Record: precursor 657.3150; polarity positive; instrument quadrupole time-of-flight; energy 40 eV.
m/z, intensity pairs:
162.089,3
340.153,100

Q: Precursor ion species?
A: [2M+Na]+
Q: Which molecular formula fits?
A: C18H23NO4
Q: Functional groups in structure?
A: carboxylic acid, amide, benzene ring, piperidine
Q: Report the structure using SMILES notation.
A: O=C(O)CCC1CCCCN1C(=O)C1OCCc2ccccc21
